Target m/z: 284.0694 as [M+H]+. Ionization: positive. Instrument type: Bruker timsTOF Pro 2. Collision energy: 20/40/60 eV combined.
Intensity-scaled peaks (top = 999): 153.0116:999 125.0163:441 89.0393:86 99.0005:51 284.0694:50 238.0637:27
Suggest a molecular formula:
C13H14ClNO4
SMILES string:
C1C(C(=O)O)OCCN1C(=O)c1ccc(Cl)c(C)c1
